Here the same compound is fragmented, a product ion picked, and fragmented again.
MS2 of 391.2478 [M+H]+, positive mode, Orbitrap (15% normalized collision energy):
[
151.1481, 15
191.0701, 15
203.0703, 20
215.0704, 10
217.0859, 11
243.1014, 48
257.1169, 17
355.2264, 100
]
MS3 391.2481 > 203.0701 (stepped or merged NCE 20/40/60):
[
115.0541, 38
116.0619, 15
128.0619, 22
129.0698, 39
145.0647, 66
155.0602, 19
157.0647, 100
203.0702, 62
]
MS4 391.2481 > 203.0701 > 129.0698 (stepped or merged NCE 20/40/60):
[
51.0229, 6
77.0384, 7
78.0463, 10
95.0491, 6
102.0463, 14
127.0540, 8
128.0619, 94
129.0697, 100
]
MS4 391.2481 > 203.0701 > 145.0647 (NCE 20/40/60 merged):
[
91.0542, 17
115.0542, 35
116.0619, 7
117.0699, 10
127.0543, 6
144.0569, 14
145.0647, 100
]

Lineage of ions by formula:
C23H35O5+ -(C11H24O2)-> C12H11O3+ -(C2H2O3)-> C10H9+
C23H35O5+ -(C11H24O2)-> C12H11O3+ -(C2H2O2)-> C10H9O+
formula: C23H34O5
class: Phenoxyacetic acid derivatives
name: Treprostinil
smiles: c1ccc2c(c1OCC(=O)O)CC1CC(O)C(CCC(O)CCCCC)C1C2
